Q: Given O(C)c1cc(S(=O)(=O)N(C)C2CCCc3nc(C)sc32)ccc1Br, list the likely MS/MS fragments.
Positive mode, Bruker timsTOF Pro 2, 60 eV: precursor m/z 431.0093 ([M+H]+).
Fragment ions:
112.0224;5
113.0295;12
126.0384;28
138.0254;14
138.0375;7
139.0333;20
140.0537;6
149.1097;7
152.0544;100
153.0490;75
153.0625;17
154.0473;3
154.0565;22
167.0649;81
168.0623;4
181.0804;6
Collision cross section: 217.3
